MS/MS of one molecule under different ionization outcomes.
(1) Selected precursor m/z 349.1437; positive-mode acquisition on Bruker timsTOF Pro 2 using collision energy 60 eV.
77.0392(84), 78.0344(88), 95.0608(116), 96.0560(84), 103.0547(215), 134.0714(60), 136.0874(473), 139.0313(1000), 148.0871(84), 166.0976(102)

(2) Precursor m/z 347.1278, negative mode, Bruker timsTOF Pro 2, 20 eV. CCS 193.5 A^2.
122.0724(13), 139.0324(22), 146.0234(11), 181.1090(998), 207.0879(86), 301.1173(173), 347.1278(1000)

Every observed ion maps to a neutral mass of 348.1364 from 349.1437 as [M+H]+; 348.1351 from 347.1278 as [M-H]-.
FORMULA: C17H21ClN4O2
FRAGMENTS: from the [M+H]+ precursor, 166.0976 C8H12N3O+; 139.0313 C8H8Cl+; 136.0874 C7H10N3+; 103.0547 C8H7+; 78.0344 C5H4N+
SMILES: Cc1nnc(C2OCCC2CNC(=O)Cc2c(C)cccc2Cl)[nH]1
